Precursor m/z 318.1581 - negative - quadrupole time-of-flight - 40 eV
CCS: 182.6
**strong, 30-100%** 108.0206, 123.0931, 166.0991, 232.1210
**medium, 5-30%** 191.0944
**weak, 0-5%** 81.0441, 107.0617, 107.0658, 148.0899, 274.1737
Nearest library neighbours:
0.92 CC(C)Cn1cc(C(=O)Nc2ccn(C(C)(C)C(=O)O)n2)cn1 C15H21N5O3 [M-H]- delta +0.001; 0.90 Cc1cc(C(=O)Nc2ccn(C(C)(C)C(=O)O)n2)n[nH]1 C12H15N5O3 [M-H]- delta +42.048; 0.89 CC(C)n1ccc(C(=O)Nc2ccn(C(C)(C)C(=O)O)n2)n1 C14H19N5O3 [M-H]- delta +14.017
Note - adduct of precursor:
[M-H]-
Formula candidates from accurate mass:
C15H21N5O3 (+2.9 ppm), C13H18FN9 (-4.8 ppm), C12H25ClF3N3O (+4.9 ppm), C14H25NO7 (+7.1 ppm); 21 CHNOPSFCl formulas within 10 ppm
Give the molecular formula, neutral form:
C15H21N5O3
double_bond_equivalents:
8
Elucidated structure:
CC(C)(C)c1cc(C(=O)Nc2ccn(C(C)(C)C(=O)O)n2)[nH]n1
